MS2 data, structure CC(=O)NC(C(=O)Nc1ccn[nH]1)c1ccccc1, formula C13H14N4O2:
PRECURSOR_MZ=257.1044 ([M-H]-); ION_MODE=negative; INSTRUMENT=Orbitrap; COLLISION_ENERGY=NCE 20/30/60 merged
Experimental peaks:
41.9983 5 <CNO-> | 82.0409 20 <C3H4N3-> | 108.0201 100 <C4H2N3O-> | 148.0763 51 <C9H10NO-> | 174.0555 13 <C10H8NO2-> | 215.0933 59 <C11H11N4O-> | 257.1040 80 <C13H13N4O2->
